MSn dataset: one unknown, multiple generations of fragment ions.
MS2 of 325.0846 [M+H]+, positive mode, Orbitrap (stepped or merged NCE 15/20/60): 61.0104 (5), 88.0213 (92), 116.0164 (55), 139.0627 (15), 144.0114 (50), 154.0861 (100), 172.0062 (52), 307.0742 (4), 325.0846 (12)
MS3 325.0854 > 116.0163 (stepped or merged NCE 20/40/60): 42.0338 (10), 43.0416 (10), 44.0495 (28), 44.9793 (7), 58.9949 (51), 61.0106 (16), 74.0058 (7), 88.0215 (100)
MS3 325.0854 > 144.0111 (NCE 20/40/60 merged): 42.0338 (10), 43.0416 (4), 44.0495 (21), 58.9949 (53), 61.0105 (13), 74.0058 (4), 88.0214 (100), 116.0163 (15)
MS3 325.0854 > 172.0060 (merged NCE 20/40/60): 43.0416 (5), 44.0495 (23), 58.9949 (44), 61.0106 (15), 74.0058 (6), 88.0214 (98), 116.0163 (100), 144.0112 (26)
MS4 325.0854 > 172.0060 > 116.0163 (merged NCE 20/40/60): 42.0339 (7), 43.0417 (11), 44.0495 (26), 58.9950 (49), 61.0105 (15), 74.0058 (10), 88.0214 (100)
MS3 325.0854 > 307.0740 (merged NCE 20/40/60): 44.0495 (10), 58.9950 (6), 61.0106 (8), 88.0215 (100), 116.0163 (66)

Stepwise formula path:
C14H17N2O5S+ -(C10H11NO4)-> C4H6NOS+
C14H17N2O5S+ -(C9H11NO3)-> C5H6NO2S+
C14H17N2O5S+ -(C8H11NO2)-> C6H6NO3S+ -(C2O2)-> C4H6NOS+
C14H17N2O5S+ -(H2O)-> C14H15N2O4S+
formula: C14H16N2O5S
smiles: O(C)c1cc(OC)ccc1NC(=O)CN1C(=O)CSCC1=O
